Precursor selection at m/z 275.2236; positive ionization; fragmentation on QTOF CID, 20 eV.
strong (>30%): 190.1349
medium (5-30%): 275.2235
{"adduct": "[M+H]+", "formula": "C16H26N4", "smiles": "Nc1cc(CN2CCCC(N3CCCCC3)C2)ccn1", "name": "4-({[1,3'-bipiperidin]-1'-yl}methyl)pyridin-2-amine"}
